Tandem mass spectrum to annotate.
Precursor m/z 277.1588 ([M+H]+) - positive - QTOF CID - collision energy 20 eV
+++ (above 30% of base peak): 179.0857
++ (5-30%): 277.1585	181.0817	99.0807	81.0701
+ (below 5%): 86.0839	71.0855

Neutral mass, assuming [M+H]+: 277.1588 - 1.0073 = 276.1515 Da.
Taking C12H24N2O3S from the 13 candidates at 10 ppm (+2.8 ppm error, RDBE 2).
What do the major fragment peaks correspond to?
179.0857 C6H15N2O2S+, loss of C6H10O
99.0807 C6H11O+, loss of C6H14N2O2S
81.0701 C6H9+, loss of C6H16N2O3S
Final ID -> CCS(=O)(=O)N1CCN(C(=O)CCC(C)C)CC1 | C12H24N2O3S
